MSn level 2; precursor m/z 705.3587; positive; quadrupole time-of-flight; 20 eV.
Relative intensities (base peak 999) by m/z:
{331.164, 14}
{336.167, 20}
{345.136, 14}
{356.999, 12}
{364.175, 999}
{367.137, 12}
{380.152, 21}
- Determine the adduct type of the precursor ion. [2M+Na]+
- Composition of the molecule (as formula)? C18H23N5O2
- What's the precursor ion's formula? C36H46N10NaO4+
